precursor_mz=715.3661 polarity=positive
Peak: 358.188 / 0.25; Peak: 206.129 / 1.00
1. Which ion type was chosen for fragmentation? [2M+H]+
2. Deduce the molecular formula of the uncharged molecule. C18H23N5O3
3. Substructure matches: amide; methoxy; pyridine; pyrazole
4. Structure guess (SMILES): COc1ccnc(C(=O)NC2CCCc3cn(CC(=O)N(C)C)nc32)c1
5. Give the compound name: N-{2-[(dimethylcarbamoyl)methyl]-4,5,6,7-tetrahydro-2H-indazol-7-yl}-4-methoxypyridine-2-carboxamide
6. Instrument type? Bruker timsTOF Pro 2
7. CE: 40 eV
8. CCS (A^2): 251.8
